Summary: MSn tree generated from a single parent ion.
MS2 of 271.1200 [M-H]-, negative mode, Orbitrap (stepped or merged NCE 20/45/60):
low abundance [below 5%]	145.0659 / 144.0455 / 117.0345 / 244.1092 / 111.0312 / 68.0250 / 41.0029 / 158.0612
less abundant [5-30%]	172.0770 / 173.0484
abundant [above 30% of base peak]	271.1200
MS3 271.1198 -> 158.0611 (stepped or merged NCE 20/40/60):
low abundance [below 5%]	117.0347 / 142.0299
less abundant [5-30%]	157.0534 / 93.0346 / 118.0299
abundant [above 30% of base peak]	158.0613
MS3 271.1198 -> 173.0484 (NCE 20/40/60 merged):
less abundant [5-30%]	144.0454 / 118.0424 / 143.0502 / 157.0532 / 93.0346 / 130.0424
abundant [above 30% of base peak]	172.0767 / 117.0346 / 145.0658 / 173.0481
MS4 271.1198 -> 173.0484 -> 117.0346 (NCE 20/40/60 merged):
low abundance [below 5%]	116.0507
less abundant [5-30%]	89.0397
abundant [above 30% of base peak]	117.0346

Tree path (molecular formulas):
C14H15N4O2- -(C4H7N3O)-> C10H8NO-
C14H15N4O2- -(C4H8N3)-> C10H7NO2- -(C2H2NO)-> C8H5O-
- Assigned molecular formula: C14H16N4O2
- What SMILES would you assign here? COc1ccc(C2CCN(C(=O)c3cn[nH]n3)C2)cc1
